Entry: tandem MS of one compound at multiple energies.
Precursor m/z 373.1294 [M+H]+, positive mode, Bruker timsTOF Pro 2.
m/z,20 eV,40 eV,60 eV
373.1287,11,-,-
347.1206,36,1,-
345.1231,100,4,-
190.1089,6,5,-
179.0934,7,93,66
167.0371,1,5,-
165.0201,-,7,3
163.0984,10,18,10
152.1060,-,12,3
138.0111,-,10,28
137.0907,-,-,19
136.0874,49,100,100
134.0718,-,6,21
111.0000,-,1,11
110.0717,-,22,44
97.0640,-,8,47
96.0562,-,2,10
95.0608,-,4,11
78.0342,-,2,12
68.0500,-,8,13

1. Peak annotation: 179.0934 C8H11N4O+; 163.0984 C8H11N4+; 136.0874 C7H10N3+; 134.0718 C7H8N3+; 111.0000 C6H4Cl+; 110.0717 C5H8N3+; 97.0640 C6H9O+; 96.0562 C4H6N3+
2. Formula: C16H17ClN8O
3. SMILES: Cc1nc2n(n1)CC(NC(=O)Cn1nnc(-c3ccc(Cl)cc3)n1)CC2
